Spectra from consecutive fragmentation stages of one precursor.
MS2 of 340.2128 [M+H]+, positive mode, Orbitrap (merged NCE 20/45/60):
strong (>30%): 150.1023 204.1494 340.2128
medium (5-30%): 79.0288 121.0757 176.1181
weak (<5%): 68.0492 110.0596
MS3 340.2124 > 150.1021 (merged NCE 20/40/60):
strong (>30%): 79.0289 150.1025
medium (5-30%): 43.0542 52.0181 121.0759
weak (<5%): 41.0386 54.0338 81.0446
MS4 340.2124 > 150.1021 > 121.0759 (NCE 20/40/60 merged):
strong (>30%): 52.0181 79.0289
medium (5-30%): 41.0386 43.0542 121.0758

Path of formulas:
C19H26N5O+ -(C11H14N2O)-> C8H12N3+ -(CH3N)-> C7H9N2+
FORMULA	C19H25N5O
SMILES	CC(C)c1nccc(N2CCC(COc3ccc(C4CC4)nn3)C2)n1
